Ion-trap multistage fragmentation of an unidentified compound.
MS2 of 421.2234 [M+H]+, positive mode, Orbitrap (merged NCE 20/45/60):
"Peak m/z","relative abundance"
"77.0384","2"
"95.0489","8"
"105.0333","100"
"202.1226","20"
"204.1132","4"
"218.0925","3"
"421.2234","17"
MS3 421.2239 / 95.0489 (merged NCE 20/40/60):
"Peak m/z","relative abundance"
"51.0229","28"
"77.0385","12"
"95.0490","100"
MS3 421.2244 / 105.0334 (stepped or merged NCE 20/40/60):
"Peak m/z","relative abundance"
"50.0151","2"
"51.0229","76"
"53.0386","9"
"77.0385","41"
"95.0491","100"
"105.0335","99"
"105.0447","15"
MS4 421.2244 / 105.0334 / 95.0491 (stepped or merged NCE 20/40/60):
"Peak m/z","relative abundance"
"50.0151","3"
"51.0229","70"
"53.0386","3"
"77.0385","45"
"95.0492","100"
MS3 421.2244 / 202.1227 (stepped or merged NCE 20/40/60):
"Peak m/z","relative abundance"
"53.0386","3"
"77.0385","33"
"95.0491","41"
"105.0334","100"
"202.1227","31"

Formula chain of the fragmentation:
C24H29N4O3+, minus C18H22N4O2 gives C6H7O+
C24H29N4O3+, minus C17H24N4O2 gives C7H5O+
C24H29N4O3+, minus C11H13N3O2 gives C13H16NO+
1. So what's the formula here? C24H28N4O3
2. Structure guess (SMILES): COCCn1c(NC(=O)C2(C)CCCN(C(=O)c3ccccc3)C2)nc2ccccc21
